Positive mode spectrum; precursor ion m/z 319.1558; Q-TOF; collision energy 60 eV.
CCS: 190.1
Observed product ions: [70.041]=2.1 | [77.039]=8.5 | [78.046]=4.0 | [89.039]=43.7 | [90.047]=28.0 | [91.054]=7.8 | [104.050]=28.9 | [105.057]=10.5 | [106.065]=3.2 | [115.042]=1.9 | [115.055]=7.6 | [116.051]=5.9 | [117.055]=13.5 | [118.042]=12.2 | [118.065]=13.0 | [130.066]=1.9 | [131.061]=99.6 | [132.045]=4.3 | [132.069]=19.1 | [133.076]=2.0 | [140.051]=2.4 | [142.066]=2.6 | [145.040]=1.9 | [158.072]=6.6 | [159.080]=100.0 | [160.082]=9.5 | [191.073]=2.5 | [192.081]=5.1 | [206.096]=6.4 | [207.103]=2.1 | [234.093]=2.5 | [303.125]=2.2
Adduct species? [M+H]+. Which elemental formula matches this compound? C19H18N4O. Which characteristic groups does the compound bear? amide; benzene ring. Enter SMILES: Cc1cc(C(=O)N2CC(C)c3ccccc32)ccc1-n1cncn1. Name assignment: 3-methyl-1-[3-methyl-4-(1H-1,2,4-triazol-1-yl)benzoyl]-2,3-dihydro-1H-indole.
